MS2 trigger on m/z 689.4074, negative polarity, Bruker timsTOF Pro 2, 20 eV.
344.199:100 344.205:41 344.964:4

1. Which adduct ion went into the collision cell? [2M-H]-
2. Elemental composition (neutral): C16H31N3O3S
